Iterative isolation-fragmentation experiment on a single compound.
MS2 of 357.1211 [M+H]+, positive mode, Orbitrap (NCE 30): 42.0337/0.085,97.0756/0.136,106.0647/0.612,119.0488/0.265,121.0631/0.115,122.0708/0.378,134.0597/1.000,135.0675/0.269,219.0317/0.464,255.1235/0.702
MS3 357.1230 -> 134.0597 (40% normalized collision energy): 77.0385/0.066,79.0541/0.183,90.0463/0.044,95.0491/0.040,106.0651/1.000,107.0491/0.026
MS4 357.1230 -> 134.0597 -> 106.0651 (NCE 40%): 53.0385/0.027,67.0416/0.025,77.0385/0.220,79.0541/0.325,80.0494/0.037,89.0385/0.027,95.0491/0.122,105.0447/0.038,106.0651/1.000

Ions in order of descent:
C17H18ClN6O+ -(C9H10ClN5)-> C8H8NO+ -(CO)-> C7H8N+
Formula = C17H17ClN6O
Smiles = C(=O)(NN=Cc1cn(C)nc1C)c1ccc(Cn2cc(Cl)cn2)cc1
